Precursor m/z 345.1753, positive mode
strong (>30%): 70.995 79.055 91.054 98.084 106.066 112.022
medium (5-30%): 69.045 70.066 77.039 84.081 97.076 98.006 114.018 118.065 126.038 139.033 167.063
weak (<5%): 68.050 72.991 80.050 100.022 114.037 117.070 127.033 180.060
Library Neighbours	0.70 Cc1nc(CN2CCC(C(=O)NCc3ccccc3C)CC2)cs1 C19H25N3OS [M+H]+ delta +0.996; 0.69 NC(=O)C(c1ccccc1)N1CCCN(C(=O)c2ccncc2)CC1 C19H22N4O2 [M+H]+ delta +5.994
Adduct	[M+H]+
Candidate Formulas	C19H30Cl2O (+1.9 ppm), C9H25ClN8O4 (-2.0 ppm), C18H24N4OS (+2.7 ppm), C15H30F2O2S2 (+7.2 ppm), C9H23F2N8O2P (+8.9 ppm); 50 CHNOPSFCl formulas within 10 ppm
Formula	C18H24N4OS
Diagnostic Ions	91.054 = benzyl/tropylium, 77.039 = phenyl
Groups	amide, primary amine, tertiary amine, benzene ring, thiazole
Smiles	c1cccc(C(N)C(=O)N2CCCN(Cc3csc(C)n3)CC2)c1
Instrument	Bruker timsTOF Pro 2
Collision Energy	60 eV
Ccs	178.6
